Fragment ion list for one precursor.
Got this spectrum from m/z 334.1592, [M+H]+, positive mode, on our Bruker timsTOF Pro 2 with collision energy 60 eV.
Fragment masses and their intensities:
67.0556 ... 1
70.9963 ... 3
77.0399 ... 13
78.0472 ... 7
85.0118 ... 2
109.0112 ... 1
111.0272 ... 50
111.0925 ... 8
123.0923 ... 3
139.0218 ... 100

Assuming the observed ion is [M+H]+, M is 334.1592 - 1.0073 = 333.1519 Da.
The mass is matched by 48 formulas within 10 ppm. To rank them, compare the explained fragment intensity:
C10H23N9S2 +0.4 ppm, 100%
C17H23N3O2S +2.5 ppm, 100%
C12H24ClN7S +5.0 ppm, 100%
C9H19F4N7O2 -5.1 ppm, 100%
Fragment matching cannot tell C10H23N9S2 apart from C17H23N3O2S; the correct formula is C17H23N3O2S (+2.5 ppm, RDBE 8).
Main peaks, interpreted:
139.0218 C7H7OS+, loss of C10H17N3O
111.0925 C6H11N2+, loss of C11H13NO2S
111.0272 C6H7S+, loss of C11H17N3O2
Bond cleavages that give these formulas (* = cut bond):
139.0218 *C(=O)c1cc(C)sc1C
111.0925 *c1c(C)nn(C)c1C
111.0272 *c1cc(C)sc1C
The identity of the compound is C1COC(c2c(C)nn(C)c2C)C1NC(=O)c1cc(C)sc1C, formula C17H23N3O2S.
